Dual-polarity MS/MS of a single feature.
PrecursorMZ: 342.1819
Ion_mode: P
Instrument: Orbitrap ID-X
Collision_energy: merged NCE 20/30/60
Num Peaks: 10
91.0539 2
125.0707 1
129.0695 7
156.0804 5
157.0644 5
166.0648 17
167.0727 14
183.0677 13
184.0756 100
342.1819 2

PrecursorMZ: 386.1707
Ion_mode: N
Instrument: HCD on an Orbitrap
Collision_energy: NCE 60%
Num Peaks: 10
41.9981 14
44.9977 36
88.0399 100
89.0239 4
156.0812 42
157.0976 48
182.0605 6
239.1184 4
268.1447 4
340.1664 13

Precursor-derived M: 341.1746 from 342.1819 as [M+H]+; 341.1725 from 386.1707 as [M+HCOO]-.
Give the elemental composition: C19H23N3O3. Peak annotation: from the [M+HCOO]- precursor, 340.1664 C19H22N3O3-, 157.0976 C7H13N2O2-, 156.0812 C11H10N-, 88.0399 C3H6NO2-, 41.9981 CNO-. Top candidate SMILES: COCC(=O)N1CCN(C(=O)c2c[nH]cc2Cc2ccccc2)CC1.
